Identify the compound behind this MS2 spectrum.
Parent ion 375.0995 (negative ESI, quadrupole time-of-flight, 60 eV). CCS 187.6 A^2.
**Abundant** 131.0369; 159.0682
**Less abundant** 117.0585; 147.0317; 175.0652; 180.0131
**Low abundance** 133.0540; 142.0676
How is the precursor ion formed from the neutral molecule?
[M-H]-
Deduce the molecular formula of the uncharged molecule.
C16H19F3N2O3S
SMILES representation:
O=C1CCCc2cc(S(=O)(=O)N3CCC(C(F)(F)F)CC3)ccc2N1
